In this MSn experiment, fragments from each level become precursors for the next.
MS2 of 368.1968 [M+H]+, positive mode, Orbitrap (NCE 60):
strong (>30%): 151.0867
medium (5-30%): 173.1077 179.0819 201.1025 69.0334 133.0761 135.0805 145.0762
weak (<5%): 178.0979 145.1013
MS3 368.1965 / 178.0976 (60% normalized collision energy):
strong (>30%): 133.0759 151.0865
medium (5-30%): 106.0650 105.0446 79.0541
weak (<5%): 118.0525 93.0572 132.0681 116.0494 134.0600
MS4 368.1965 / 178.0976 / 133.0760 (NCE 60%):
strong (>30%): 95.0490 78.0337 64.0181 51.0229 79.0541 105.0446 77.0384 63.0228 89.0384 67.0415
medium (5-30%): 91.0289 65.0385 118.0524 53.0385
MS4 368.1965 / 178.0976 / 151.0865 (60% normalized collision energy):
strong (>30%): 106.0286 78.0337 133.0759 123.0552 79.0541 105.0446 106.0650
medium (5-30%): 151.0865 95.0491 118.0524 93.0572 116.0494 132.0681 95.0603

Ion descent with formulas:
C21H26N3O3+, minus C12H14O2 gives C9H12N3O+, minus CH3NO gives C8H9N2+
C21H26N3O3+, minus C12H14O2 gives C9H12N3O+, minus CHN gives C8H11N2O+
formula	C21H25N3O3
smiles	Cc1ccc(OCCCC(=O)N2CCCc3ccc(C(N)=O)nc32)cc1C
